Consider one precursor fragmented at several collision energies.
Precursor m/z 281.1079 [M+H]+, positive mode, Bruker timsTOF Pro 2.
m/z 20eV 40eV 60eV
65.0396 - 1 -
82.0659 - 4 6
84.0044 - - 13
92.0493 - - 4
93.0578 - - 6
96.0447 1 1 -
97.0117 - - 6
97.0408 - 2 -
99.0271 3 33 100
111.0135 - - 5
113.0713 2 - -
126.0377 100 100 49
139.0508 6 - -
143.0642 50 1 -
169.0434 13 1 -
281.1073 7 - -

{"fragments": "169.0434 C7H9N2OS+, 143.0642 C6H11N2S+, 126.0377 C6H8NS+", "formula": "C12H16N4O2S", "smiles": "O=C(NCc1ncc(CC)s1)Nc1c(C)noc1C"}
